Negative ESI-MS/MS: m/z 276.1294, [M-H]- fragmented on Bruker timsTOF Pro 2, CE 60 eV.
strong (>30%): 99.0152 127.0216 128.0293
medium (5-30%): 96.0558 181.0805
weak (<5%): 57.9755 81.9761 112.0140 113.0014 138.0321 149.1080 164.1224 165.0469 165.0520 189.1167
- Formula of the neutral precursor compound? C13H19N5S
- Main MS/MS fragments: 128.0293 C4H6N3S-; 127.0216 C4H5N3S-; 96.0558 C4H6N3-
- Which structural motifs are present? pyrimidine
- Molecular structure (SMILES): CCc1nnc(Sc2cc(C)nc(C(C)(C)C)n2)[nH]1
